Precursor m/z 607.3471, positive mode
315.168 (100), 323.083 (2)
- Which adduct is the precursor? [2M+Na]+
- Proposed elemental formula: C16H24N2O3
- What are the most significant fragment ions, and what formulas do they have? 315.168 C16H24N2NaO3+
- Which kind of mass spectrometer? Bruker timsTOF Pro 2
- CE: 20 eV
- CCS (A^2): 237.3
